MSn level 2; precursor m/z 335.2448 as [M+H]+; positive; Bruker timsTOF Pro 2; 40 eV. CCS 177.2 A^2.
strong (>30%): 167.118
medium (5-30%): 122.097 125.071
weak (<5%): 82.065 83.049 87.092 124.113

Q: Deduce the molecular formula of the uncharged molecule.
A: C18H30N4O2
Q: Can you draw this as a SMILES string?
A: CC1CC1C(=O)N1CCN(C(=O)NCC2CCN(C3CC3)C2)CC1
